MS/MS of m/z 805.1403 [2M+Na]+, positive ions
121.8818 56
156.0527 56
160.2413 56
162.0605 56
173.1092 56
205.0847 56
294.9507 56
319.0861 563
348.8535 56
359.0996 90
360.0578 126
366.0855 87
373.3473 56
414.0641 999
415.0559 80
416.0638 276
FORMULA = C18H18ClN3O3S
SMILES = c1(COC)ccccc1NS(=O)(=O)c1cnn(-c2ccccc2Cl)c1C
INSTRUMENT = Bruker timsTOF Pro 2
COLLISION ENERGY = stepped 20/40/60 eV
CCS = 252.7
